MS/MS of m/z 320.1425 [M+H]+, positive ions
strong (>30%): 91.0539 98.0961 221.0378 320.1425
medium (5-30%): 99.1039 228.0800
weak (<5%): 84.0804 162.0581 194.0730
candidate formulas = C16H21N3O2S (-0.7 ppm), C11H24F2NO5P (-2.5 ppm), C13H19F2N3O4 (+2.7 ppm), C24H17N (-2.7 ppm), C17H22NO3P (+4.7 ppm); 22 CHNOPSFCl formulas within 5 ppm
formula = C16H21N3O2S
rdbe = 8
smiles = c1c(S(=O)(=O)N2CCCC(C)C2)cnn1Cc1ccccc1
name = 1-[(1-benzyl-1H-pyrazol-4-yl)sulfonyl]-3-methylpiperidine
instrument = Orbitrap ID-X
collision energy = NCE 20
